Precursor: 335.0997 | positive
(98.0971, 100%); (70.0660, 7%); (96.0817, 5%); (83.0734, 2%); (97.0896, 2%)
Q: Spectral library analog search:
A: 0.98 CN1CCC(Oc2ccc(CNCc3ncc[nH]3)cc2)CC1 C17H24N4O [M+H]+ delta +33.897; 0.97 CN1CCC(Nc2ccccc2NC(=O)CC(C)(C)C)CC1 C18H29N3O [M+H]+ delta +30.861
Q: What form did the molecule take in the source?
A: [M+H]+
Q: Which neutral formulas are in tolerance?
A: C15H10N8O2 (-0.7 ppm), C12H14ClF3N6 (+1.1 ppm), C14H20ClFN2O2S (+1.9 ppm), C9H15ClF4N6O (-2.3 ppm), C8H23N4O4PS2 (+7.8 ppm); 90 CHNOPSFCl formulas within 10 ppm
Q: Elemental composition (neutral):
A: C14H20ClFN2O2S
Q: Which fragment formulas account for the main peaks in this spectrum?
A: 98.0971 C6H12N+, 96.0817 C6H10N+, 70.0660 C4H8N+
Q: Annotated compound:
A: 3-chloro-N-ethyl-5-fluoro-N-(1-methylpiperidin-4-yl)benzene-1-sulfonamide
Q: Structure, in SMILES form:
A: CCN(C1CCN(C)CC1)S(=O)(=O)c1cc(F)cc(Cl)c1
Q: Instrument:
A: Bruker timsTOF Pro 2
Q: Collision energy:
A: 40 eV
Q: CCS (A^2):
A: 172.5
